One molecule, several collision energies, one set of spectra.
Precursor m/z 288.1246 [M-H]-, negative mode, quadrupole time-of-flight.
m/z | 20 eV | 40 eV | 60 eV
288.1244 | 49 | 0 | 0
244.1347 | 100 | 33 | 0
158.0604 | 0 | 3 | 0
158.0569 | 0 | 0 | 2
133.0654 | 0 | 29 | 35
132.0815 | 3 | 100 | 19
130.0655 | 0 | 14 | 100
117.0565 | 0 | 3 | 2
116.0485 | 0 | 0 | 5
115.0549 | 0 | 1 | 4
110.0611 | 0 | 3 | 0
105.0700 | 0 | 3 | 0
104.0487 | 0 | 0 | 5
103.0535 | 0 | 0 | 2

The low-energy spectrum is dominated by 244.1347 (C15H18NO2-), the high-energy spectrum by 130.0655 (C9H8N-).
FRAGMENTS	244.1347 C15H18NO2-, 133.0654 C9H9O-, 132.0815 C9H10N-, 130.0655 C9H8N-
FORMULA	C16H19NO4
SMILES	C1(C(=O)N2CCc3c(cccc3C(=O)O)C2)CCOCC1
NAME	2-(oxane-4-carbonyl)-1,2,3,4-tetrahydroisoquinoline-5-carboxylic acid
